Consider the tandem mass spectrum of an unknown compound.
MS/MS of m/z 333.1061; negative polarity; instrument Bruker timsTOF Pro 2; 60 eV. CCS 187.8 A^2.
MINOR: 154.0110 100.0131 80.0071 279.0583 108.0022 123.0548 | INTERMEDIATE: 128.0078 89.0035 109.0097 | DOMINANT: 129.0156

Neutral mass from [M-H]-: 333.1061 + 1.0073 = 334.1134 Da.
Mass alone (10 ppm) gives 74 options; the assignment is C17H16F2N2O3, error +1.4 ppm, RDBE 10.
Explained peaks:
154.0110 C7H2F2NO-, loss of C10H13NO2
129.0156 C6H3F2O-, loss of C11H12N2O2
128.0078 C6H2F2O-, loss of C11H13N2O2
109.0097 C6H2FO-, loss of C11H13FN2O2
89.0035 C6HO-, loss of C11H14F2N2O2
Putative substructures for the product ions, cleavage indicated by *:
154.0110 *NC(=O)c1cc(F)c(*)c(F)c1
129.0156 *c1cc(F)c(O)c(F)c1
128.0078 *c1cc(F)c(O)c(F)c1
Result: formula C17H16F2N2O3, SMILES c1(O)c(F)cc(C(=O)NCc2ccnc(OC3CCC3)c2)cc1F
